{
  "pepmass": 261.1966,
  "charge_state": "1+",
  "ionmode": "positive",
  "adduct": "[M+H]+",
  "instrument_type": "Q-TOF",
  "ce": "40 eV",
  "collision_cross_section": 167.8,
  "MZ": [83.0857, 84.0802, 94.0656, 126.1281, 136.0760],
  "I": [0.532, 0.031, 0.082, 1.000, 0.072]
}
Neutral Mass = 260.1889
Precursor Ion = C16H25N2O+
Formula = C16H24N2O
Rdbe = 6
Smiles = CN(CCC(=O)Nc1ccccc1)C1CCCCC1
